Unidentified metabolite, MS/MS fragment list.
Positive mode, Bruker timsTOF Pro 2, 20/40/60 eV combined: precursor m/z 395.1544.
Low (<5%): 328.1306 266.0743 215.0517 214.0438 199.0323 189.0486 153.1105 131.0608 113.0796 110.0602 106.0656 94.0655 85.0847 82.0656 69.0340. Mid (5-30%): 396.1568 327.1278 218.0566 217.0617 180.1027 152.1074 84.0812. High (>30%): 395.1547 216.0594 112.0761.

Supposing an [M+H]+ ion, M works out to 395.1544 - 1.0073 = 394.1471 Da.
With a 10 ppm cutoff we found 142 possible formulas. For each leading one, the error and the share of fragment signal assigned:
C16H17F3N8O -1.6 ppm, 87%
C12H24FN8O2PS +1.7 ppm, 88%
C15H21F3N4O5 +1.8 ppm, 88%
C21H22N4O2S +2.0 ppm, 88%
C13H18N10O5 +2.4 ppm, 87%
Equally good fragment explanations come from C21H22N4O2S and C15H21F3N4O5. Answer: C21H22N4O2S, with +2.0 ppm error and RDBE 13.
Fragments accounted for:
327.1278 C17H19N4OS+, loss of C4H4O
216.0594 C11H10N3S+, loss of C10H13NO2
180.1027 C10H14NO2+, loss of C11H9N3S
152.1074 C9H14NO+, loss of C12H9N3OS
112.0761 C6H10NO+, loss of C15H13N3OS
94.0655 C6H8N+, loss of C15H15N3O2S
84.0812 C5H10N+, loss of C16H13N3O2S; tetrahydropyridinium (piperidine type)
69.0340 C4H5O+, loss of C17H18N4OS
Proposed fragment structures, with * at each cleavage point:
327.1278 *N1CCC(C(=O)Nc2ccc(-c3cn4ccsc4n3)cc2)CC1
216.0594 *Nc1ccc(-c2cn3ccsc3n2)cc1
180.1027 *C(=O)C1CCN(C(=O)C2CC2)CC1
152.1074 *C1CCN(C(=O)C2CC2)CC1
Conclusion: 1-cyclopropanecarbonyl-N-(4-{imidazo[2,1-b][1,3]thiazol-6-yl}phenyl)piperidine-4-carboxamide, C21H22N4O2S, O=C(Nc1ccc(-c2cn3ccsc3n2)cc1)C1CCN(C(=O)C2CC2)CC1.
